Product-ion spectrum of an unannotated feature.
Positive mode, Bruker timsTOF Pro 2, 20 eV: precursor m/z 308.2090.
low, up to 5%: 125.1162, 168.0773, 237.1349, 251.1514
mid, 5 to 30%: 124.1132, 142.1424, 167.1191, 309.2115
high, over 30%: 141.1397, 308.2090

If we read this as [M+H]+, the neutral should be 308.2090 - 1.0073 = 307.2017 Da.
Got 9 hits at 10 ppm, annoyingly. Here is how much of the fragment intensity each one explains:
C12H26FN5O3 -0.8 ppm, 75%
C13H30N3O3P -2.5 ppm, 70%
C15H25N5O2 +2.9 ppm, 79%
C10H26ClN9 +5.7 ppm, 73%
C10H23F2N9 -8.9 ppm, 69%
Given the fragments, C15H25N5O2 is the most plausible formula (+2.9 ppm; RDBE 6).
Peak-by-peak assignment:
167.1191 C9H15N2O+, loss of C6H11N3O
141.1397 C8H17N2+, loss of C7H9N3O2
124.1132 C8H14N+, loss of C7H12N4O2
Annotated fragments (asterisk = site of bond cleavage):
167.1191 *C(=O)NC1CN(C2CC2)CC1C
141.1397 *NC1CN(C2CC2)CC1C
124.1132 *C1CN(C2CC2)CC1C
With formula C15H25N5O2, the structure that explains the spectrum is COCCn1cc(NC(=O)NC2CN(C3CC3)CC2C)cn1.
